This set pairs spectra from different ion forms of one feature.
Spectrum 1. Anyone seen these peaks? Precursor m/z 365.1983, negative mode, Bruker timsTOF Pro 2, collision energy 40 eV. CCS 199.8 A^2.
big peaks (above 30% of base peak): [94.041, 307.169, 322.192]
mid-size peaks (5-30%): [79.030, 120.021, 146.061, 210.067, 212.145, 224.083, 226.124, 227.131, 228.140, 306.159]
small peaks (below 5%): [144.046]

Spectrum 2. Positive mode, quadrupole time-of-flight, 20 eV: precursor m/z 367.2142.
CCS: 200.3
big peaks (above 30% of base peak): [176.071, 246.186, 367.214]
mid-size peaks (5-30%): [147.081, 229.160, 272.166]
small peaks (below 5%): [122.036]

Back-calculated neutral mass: 366.2056 from 365.1983 as [M-H]-; 366.2069 from 367.2142 as [M+H]+.
Empirical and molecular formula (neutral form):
C21H26N4O2
Assign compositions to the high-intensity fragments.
from the [M-H]- precursor, 228.140 C15H18NO-; 224.083 C13H10N3O-; 212.145 C15H18N-; 120.021 C5H2N3O-; 94.041 C4H4N3-
Title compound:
3-cyclohexyl-7-methoxy-N-(pyrimidin-4-yl)-1,2,3,4-tetrahydroisoquinoline-2-carboxamide
Molecular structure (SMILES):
COc1ccc2c(c1)CN(C(=O)Nc1ccncn1)C(C1CCCCC1)C2
